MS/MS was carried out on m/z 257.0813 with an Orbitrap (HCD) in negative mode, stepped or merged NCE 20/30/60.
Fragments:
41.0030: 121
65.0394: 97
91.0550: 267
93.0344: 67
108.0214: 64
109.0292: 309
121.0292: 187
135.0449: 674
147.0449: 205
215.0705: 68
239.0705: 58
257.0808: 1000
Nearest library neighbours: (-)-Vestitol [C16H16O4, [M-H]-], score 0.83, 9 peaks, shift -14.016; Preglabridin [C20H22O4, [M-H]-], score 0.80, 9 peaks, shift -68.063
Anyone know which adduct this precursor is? [M-H]-
Formula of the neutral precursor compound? C15H14O4
Peak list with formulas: 135.0449 C8H7O2-, 109.0292 C6H5O2-, 91.0550 C7H7-
How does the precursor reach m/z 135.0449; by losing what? C7H6O2
Q: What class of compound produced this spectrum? Isoflavonoids / Isoflavans
Structural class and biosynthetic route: Shikimates and Phenylpropanoids > Isoflavonoids
Molecular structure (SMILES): Oc1ccc(C2COc3cc(O)ccc3C2)c(O)c1
Compound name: Demethylvestitol, (R)-
Organisms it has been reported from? Vigna mungo, Vigna angularis, Phaseolus vulgaris and others
